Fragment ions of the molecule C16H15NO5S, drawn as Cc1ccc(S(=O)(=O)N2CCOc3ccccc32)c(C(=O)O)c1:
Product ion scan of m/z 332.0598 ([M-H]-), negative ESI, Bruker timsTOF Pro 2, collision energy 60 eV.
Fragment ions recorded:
63.9629,12% 91.0559,42% 93.0352,18% 107.0380,3% 107.0504,13% 108.0461,16% 118.0298,52% 132.0454,19% 134.0613,100% 155.0171,19% 179.0740,6% 180.0820,9% 198.0912,3% 208.0785,4%
